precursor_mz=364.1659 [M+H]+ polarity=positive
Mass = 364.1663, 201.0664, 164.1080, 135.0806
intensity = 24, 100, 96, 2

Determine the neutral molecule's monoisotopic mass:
363.1583
Give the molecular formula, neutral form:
C21H21N3O3
SMILES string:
COc1ccc2c(c1)CN(C(=O)CCc1nc3ccccc3c(=O)[nH]1)CC2
Which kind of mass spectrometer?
Bruker timsTOF Pro 2
CE:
20 eV
CCS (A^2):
193.3
